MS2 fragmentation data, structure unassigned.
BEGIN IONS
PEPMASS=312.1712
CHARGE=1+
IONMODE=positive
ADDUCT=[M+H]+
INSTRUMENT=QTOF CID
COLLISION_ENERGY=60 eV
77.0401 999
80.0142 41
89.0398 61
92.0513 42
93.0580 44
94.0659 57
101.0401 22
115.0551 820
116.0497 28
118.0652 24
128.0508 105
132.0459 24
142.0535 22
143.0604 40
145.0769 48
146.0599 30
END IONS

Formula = C18H21N3O2
Smiles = CC1(C)C(NC(=O)c2ccc(=O)n(-c3ccccc3)n2)C1(C)C
Name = 6-oxo-1-phenyl-N-(2,2,3,3-tetramethylcyclopropyl)-1,6-dihydropyridazine-3-carboxamide
